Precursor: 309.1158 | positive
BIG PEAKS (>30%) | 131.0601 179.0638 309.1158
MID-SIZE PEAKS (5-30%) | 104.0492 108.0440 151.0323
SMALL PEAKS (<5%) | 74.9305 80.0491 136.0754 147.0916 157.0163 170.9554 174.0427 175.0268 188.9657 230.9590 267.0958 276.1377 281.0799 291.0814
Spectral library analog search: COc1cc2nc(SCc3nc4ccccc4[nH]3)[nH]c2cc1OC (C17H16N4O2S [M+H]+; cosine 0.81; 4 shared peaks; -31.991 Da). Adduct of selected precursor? [M+H]+. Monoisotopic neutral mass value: 308.1096. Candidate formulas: C17H16N4S (-3.4 ppm), C17H13FN4O (+3.8 ppm), C18H22Cl2 (-4.3 ppm); 22 CHNOPSFCl formulas within 5 ppm. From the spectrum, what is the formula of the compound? C17H16N4S. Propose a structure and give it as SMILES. CCn1c(SCc2nc3ccccc3[nH]2)nc2ccccc21. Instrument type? Orbitrap ID-X. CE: stepped or merged NCE 20/30/60.
